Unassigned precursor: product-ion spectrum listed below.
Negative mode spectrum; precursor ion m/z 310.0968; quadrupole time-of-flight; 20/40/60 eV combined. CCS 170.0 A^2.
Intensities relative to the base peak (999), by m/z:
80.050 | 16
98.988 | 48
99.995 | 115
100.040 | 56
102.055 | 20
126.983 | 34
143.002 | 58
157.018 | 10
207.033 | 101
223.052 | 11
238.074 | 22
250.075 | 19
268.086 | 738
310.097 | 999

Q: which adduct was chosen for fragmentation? [M-H]-
Formula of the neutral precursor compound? C14H18ClN3O3
Functional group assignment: amide, piperidine, morpholine, aryl chloride
Identify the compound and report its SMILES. c1c(Cl)c[nH]c1C(=O)N1CCC2OCCN(C(C)=O)C2C1
